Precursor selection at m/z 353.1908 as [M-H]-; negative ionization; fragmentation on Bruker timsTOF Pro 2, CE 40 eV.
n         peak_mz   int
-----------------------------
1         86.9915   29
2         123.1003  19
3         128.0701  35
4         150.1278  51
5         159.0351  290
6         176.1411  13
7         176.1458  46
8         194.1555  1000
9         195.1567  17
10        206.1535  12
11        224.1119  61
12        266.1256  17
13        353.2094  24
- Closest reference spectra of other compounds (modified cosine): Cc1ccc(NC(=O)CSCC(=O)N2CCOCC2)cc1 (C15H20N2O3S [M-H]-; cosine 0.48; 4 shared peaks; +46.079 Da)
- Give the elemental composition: C18H30N2O3S
- Annotation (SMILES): O=C(CSCC(=O)N1CCOCC1)NC1CCC2CCCCC2C1
